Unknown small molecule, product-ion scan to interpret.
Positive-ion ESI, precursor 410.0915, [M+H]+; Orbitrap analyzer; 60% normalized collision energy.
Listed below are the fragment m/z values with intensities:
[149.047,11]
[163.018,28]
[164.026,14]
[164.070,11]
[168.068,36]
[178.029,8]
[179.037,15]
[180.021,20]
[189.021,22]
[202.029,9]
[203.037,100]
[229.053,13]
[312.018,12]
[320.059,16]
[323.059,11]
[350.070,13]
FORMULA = C21H16ClN3O4
SMILES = COc1cccc(OC)c1-c1cc(C(=O)O)nn1-c1ccnc2cc(Cl)ccc12
